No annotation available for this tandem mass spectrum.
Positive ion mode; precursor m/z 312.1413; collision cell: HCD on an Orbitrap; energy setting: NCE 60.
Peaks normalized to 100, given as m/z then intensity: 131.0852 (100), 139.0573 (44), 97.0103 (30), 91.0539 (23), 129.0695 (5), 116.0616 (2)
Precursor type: [M+H]+. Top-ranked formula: C19H21NOS. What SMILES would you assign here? O=C(NC1CCCc2ccccc21)c1csc2c1CCCC2.
